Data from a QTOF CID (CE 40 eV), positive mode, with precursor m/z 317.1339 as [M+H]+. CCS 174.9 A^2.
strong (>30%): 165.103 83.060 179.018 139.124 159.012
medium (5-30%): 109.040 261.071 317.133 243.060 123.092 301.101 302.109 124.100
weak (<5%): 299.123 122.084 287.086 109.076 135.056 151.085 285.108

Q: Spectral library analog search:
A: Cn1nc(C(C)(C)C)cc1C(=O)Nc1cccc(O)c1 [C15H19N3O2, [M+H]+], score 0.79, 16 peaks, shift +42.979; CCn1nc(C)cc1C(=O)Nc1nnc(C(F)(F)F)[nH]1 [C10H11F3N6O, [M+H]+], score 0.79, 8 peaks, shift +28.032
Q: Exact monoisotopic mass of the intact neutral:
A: 316.1259
Q: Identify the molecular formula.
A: C12H15F3N6O
Q: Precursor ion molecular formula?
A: C12H16F3N6O+
Q: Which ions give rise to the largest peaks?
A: 179.018 C4H2F3N4O+; 165.103 C9H13N2O+; 159.012 C4HF2N4O+; 139.124 C8H15N2+; 83.060 C4H7N2+
Q: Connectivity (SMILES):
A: Cn1nc(C(C)(C)C)cc1C(=O)Nc1nnc(C(F)(F)F)[nH]1
Q: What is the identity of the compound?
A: 3-tert-butyl-1-methyl-N-[5-(trifluoromethyl)-4H-1,2,4-triazol-3-yl]-1H-pyrazole-5-carboxamide
